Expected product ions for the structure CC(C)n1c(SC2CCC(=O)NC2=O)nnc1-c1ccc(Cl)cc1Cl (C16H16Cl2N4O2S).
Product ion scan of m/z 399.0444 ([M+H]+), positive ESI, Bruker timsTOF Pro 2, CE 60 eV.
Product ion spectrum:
- 245.965/100
- 171.972/97
- 283.981/82
- 213.995/47
- 244.958/41
- 153.022/36
- 84.044/33
- 185.977/29
- 186.982/27
- 94.029/27
- 113.017/26
- 116.017/23
- 251.003/19
- 170.964/18
- 112.039/17
CCS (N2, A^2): 191.2
